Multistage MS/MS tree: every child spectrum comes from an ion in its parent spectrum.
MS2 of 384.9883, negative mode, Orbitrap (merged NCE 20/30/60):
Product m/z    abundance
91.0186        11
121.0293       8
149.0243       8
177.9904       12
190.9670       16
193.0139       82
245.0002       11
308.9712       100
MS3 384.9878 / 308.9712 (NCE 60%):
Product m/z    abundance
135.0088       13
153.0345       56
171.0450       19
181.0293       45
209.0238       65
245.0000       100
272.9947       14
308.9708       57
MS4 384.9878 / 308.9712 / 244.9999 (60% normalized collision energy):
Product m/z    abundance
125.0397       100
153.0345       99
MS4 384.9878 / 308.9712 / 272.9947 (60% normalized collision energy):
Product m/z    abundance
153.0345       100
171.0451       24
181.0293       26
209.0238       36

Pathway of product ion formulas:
C16H11Cl2O7-, minus C2H4O3 gives C14H7Cl2O4-, minus ClH gives C14H6ClO4-
Adduct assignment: [M-H]-. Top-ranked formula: C16H12Cl2O7. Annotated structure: COc1c(Cl)c(C)c(Cl)c(O)c1C(=O)c1c(O)cc(O)cc1C(=O)O.
